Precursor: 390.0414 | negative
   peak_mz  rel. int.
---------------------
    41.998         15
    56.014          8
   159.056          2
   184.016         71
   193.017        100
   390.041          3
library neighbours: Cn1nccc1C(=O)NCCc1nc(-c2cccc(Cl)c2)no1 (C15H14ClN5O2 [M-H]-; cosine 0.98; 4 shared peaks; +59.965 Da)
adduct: [M-H]-
neutral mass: 391.0490
formula: C18H15Cl2N3O3
smiles: COc1cc(C(=O)NCCc2nc(-c3cccc(Cl)c3)no2)ccc1Cl
instrument: Orbitrap ID-X
collision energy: merged NCE 15/20/60
